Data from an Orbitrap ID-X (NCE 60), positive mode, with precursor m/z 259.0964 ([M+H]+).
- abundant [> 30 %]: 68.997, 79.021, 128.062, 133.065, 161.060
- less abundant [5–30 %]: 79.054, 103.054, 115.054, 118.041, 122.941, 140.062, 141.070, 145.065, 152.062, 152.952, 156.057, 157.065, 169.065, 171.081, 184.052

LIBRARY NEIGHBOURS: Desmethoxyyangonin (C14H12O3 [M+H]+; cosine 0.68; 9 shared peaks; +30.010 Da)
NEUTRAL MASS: 258.0892
FORMULA: C15H14O4
RDBE: 9
CLASS: Phenylpropanoids and polyketides > Kavalactones
SMILES: COc1ccc(C=Cc2cc(OC)cc(=O)o2)cc1
NAME: Yangonin
